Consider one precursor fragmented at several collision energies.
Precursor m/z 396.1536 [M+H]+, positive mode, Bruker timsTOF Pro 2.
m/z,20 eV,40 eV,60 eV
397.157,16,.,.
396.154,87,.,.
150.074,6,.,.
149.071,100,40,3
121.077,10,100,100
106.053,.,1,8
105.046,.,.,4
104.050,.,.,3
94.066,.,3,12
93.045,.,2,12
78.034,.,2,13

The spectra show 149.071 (C8H9N2O+) as the strongest signal at low energy, with 121.077 (C7H9N2+) taking its place at high energy.
What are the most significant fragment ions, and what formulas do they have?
149.071 C8H9N2O+; 121.077 C7H9N2+; 93.045 C5H5N2+; 78.034 C5H4N+
What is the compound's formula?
C19H20F3N3O3
Q: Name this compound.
N,N-dimethyl-2-{2-[3-(trifluoromethoxy)phenyl]morpholine-4-carbonyl}pyridin-3-amine
2D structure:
CN(C)c1cccnc1C(=O)N1CCOC(c2cccc(OC(F)(F)F)c2)C1
